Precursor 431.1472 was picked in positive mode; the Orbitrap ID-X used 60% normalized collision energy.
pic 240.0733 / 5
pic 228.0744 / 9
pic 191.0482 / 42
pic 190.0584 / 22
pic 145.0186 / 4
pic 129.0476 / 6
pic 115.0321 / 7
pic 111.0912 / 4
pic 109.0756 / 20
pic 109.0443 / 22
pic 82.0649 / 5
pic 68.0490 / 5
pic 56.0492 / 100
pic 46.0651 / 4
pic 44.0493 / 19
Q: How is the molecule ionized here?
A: [M+H]+
Q: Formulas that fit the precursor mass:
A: C17H21F3N6O2S (+0.1 ppm), C12H24F5N4O5P (-1.2 ppm), C21H26Cl2F2N2O (+2.1 ppm), C10H24ClF4N8O2P (+3.4 ppm); 109 CHNOPSFCl formulas within 5 ppm
Q: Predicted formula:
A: C17H21F3N6O2S
Q: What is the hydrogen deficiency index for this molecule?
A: 9
Q: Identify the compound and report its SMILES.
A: CCn1cc(S(=O)(=O)N2CC3CN(c4nccc(C(F)(F)F)n4)CC3C2)nc1C
